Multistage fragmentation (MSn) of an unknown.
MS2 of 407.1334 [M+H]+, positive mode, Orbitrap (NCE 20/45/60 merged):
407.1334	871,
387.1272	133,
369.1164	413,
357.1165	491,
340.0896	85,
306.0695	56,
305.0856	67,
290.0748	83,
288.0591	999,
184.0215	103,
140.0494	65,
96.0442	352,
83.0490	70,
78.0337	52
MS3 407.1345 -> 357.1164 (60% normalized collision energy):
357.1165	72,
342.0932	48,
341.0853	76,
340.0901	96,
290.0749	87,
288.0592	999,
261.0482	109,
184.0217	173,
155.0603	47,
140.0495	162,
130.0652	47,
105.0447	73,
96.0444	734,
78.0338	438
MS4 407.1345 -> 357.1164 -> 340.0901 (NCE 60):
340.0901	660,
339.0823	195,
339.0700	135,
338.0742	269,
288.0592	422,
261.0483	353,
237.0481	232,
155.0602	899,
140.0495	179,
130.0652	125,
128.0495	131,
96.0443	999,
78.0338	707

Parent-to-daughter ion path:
C22H20FN4OS+ -(CH3FO)-> C21H17N4S+ -(H3N)-> C21H14N3S+
Formula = C22H19FN4OS
Smiles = OCC1(F)CCN(c2nc(-c3ccccn3)nc3scc(-c4ccccc4)c23)C1
